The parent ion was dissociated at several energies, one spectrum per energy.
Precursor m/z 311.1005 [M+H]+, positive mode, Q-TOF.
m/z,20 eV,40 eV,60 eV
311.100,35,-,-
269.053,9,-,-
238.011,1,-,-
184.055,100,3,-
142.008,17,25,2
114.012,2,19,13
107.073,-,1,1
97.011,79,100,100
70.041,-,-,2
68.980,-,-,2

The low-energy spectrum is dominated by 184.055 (C7H10N3OS+), the high-energy spectrum by 97.011 (C5H5S+).
1. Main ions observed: 184.055 C7H10N3OS+; 142.008 C4H4N3OS+; 114.012 C3H4N3S+; 97.011 C5H5S+
2. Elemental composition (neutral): C13H18N4OS2
3. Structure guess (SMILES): C(=O)(CSc1nncn1C(C)C)N(C)Cc1cccs1
